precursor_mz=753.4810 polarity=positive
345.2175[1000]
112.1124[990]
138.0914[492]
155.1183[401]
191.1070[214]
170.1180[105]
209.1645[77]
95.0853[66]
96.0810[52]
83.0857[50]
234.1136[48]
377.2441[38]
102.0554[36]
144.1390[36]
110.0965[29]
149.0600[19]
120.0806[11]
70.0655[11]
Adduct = [2M+H]+
Formula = C21H32N2O4
Fragments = 345.2175 C20H29N2O3+; 191.1070 C12H15O2+; 155.1183 C8H15N2O+; 138.0914 C8H12NO+; 112.1124 C7H14N+
Smiles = COC1(C)CCCN(C(=O)NCC(C)(C)c2ccc3c(c2)OCCO3)CC1
Instrument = Bruker timsTOF Pro 2
Collision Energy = 60 eV
Ccs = 281.4
